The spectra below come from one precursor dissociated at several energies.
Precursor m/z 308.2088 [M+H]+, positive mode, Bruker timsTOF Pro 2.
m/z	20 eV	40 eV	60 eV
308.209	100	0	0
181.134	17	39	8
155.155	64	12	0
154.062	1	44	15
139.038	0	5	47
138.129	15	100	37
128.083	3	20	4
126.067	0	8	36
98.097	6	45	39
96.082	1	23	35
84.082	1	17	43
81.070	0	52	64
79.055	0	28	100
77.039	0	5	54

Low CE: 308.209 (C15H26N5O2+) most intense. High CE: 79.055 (C6H7+) most intense.
Molecular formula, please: C15H25N5O2
Please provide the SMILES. COc1nn(C)cc1NC(=O)NCC1CCCCN1C1CC1
